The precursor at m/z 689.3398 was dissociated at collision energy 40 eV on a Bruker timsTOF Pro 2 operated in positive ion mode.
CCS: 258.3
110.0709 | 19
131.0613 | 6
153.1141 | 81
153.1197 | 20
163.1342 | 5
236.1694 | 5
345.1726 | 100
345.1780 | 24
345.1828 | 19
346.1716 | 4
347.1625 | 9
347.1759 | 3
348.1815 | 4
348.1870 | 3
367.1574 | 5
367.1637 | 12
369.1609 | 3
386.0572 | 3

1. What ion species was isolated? [2M+H]+
2. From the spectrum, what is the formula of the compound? C18H24N4OS
3. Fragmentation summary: 153.1141 C7H13N4+, 110.0709 C5H8N3+
4. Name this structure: N,3-dimethyl-2-(phenylsulfanyl)-N-({5H,6H,7H-pyrrolo[2,1-c][1,2,4]triazol-3-yl}methyl)butanamide
5. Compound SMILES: CC(C)C(Sc1ccccc1)C(=O)N(C)Cc1nnc2n1CCC2
